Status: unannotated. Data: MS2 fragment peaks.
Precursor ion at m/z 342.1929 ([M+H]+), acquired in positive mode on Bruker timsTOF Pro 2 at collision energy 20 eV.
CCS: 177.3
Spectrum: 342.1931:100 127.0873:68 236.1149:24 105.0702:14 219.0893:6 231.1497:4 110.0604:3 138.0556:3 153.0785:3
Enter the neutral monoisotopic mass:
341.1852
What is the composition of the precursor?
C18H24N5O2+
MS2 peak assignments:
236.1149 C10H14N5O2+; 127.0873 C6H11N2O+; 105.0702 C8H9+
m/z 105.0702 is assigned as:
C8H9+
For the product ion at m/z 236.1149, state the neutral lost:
C8H10
Empirical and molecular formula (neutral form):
C18H23N5O2
What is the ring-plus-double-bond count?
10
What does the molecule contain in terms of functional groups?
amide, tertiary amine, benzene ring, pyrrolidine, pyrazole
Putative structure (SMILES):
Cc1cccc(Cn2[nH]ccc2=NC(=O)CN2CCC(C(N)=O)C2)c1
